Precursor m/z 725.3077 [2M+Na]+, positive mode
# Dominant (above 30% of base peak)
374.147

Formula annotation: C20H21N3O3
Exercise: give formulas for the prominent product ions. 374.147 C20H21N3NaO3+
Note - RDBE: 12
Instrument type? Bruker timsTOF Pro 2
CE: 60 eV
CCS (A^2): 267.4
